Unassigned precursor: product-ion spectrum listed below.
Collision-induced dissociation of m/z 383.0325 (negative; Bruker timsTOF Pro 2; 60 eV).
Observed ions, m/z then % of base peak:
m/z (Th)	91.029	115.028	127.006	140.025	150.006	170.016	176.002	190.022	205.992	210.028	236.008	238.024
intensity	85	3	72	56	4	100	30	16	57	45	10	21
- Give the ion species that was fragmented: [M-H]-
- Determine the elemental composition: C16H9ClF4N4O
- Structure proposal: O=C(Nc1ccc(F)cc1)c1cnn(-c2ncccc2Cl)c1C(F)(F)F
